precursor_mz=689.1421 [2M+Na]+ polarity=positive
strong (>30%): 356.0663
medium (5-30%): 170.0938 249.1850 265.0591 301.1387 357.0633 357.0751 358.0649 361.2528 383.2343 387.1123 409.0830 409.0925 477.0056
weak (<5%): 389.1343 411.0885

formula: C17H16ClNO4
smiles: COc1cc(OC)cc(C(=O)Nc2cc(Cl)cc3c2OCC3)c1
instrument: Bruker timsTOF Pro 2
collision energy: 40 eV
ccs: 262.6
